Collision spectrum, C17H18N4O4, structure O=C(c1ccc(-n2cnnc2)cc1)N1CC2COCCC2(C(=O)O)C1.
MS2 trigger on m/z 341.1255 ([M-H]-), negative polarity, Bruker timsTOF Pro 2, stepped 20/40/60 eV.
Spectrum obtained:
mzs = [68.025,144.057,187.062,200.070,297.136,341.127];
intensities = [0.03,0.58,0.09,0.03,0.97,1.00];
